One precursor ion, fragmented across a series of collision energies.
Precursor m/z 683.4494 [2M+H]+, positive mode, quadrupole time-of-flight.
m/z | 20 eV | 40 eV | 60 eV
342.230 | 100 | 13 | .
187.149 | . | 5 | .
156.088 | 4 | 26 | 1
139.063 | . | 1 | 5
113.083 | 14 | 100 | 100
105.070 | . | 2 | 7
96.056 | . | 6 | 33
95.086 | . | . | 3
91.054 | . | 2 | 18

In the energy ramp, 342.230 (C19H28N5O+) starts as the base peak and 113.083 (C4H9N4+) ends as it.
{"fragments": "342.230 C19H28N5O+, 156.088 C5H10N5O+, 113.083 C4H9N4+, 96.056 C4H6N3+, 91.054 C7H7+", "formula": "C19H27N5O", "smiles": "Cn1cnc(CNC(=O)NC(CC2CCCCC2)c2ccccc2)n1"}
